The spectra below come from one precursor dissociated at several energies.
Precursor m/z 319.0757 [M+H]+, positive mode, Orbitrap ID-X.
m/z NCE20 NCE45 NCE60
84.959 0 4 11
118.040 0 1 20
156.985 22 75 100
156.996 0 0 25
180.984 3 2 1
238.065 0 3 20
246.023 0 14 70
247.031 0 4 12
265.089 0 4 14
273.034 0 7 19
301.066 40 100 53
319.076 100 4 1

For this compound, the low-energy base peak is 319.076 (C15H13ClFN4O+) and the high-energy base peak is 156.985 (C7H3ClFO+).
- So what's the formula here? C15H12ClFN4O
- Common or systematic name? 3-CHLORO-N-{2-ETHYL-[1,2,4]TRIAZOLO[1,5-A]PYRIDIN-8-YL}-4-FLUOROBENZAMIDE
- Structure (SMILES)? CCc1nc2c(NC(=O)c3ccc(F)c(Cl)c3)cccn2n1
